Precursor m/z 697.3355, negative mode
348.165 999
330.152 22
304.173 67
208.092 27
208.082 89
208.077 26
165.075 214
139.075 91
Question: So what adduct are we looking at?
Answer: [2M-H]-
Question: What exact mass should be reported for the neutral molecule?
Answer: 349.1712
Question: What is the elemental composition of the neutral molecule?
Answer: C19H27NO3S
Question: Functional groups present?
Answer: carboxylic acid; amide; thiophene
Question: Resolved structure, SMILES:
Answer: O=C(NC1CCCC(C(=O)O)CC1)c1csc(C2CCCCC2)c1
Question: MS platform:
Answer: Bruker timsTOF Pro 2
Question: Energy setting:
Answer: 60 eV
Question: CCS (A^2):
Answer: 265.0
